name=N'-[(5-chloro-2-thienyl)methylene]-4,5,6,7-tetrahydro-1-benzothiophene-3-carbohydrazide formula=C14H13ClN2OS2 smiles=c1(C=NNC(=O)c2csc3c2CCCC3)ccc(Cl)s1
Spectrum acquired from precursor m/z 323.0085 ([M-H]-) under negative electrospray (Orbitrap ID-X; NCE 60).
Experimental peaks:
(41.998 10%),(81.975 100%),(105.975 15%),
(121.994 33%),(198.014 9%),(202.998 14%),
(230.994 41%),(259.000 25%)
